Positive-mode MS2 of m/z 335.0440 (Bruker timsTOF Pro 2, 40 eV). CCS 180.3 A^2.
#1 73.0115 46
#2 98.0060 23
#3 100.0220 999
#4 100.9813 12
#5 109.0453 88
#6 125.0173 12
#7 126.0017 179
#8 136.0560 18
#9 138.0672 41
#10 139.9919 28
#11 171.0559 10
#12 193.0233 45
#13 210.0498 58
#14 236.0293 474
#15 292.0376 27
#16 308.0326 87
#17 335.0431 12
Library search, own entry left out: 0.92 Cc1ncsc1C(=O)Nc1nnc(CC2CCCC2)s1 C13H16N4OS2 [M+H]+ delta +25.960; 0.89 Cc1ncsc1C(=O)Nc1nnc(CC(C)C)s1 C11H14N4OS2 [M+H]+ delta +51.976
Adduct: [M+H]+
Which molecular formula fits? C14H11FN4OS2
Can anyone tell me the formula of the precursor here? C14H12FN4OS2+
Notable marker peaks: 109.0453 = fluorobenzyl
Which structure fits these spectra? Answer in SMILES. c1(Cc2cccc(F)c2)nnc(NC(=O)c2scnc2C)s1
